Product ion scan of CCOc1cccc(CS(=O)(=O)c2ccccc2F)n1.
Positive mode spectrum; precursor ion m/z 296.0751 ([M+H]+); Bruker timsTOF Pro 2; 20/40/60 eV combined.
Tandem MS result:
Minor [≤ 5 %]: 115.002 [C5H4FS+]	108.045
Intermediate [5–30 %]: 152.071	142.997 [C6H4FOS+]	136.077	124.040	80.050
Dominant [> 30 %]: 296.076 [C14H15FNO3S+]	268.045 [C12H11FNO3S+]	137.084 [C8H11NO+]	109.053	91.042
